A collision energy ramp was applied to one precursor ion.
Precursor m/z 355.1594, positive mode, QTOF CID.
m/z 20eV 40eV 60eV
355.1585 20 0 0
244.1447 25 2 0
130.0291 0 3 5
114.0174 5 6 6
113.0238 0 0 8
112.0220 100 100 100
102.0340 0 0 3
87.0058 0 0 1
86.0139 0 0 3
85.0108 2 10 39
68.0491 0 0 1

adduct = [M+H]+
fragments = 244.1447 C14H18N3O+, 112.0220 C5H6NS+
formula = C19H22N4OS
smiles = Cc1ncsc1CN(C)CC1CCN(C(=O)c2ccc(C#N)cc2)C1
